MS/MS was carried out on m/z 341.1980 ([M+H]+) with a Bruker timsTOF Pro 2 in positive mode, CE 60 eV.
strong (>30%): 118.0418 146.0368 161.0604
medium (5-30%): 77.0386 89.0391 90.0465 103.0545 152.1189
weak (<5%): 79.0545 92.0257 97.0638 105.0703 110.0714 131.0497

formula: C19H24N4O2
smiles: COc1cccc2cc(CNCCc3nnc4n3CCCCC4)oc12
